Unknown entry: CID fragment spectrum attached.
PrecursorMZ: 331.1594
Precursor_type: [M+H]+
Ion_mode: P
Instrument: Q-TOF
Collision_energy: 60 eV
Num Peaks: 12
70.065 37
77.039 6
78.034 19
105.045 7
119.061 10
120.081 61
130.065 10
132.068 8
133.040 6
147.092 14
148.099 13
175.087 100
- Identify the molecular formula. C17H22N4OS
- Output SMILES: O=C(c1ccc(N2CCCC2)nc1)N(C)Cc1csc(CC)n1
